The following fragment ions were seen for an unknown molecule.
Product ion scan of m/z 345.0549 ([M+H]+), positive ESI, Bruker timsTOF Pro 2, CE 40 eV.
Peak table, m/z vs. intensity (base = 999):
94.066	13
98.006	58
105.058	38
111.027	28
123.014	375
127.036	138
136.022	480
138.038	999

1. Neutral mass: 344.0465
2. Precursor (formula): C14H15F2N2O2S2+
3. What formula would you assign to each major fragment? 138.038 C7H8NS+; 136.022 C7H6NS+; 123.014 C6H5NS+; 98.006 C4H4NS+
4. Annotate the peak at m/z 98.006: C4H4NS+
5. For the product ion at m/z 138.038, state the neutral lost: C7H7F2NO2S
6. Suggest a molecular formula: C14H14F2N2O2S2
7. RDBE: 8
8. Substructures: sulfonamide, benzene ring, thiazole, aryl fluoride
9. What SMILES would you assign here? O=S(=O)(Cc1c(F)cccc1F)NC(c1nccs1)C1CC1
10. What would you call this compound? N-[cyclopropyl(1,3-thiazol-2-yl)methyl]-1-(2,6-difluorophenyl)methanesulfonamide
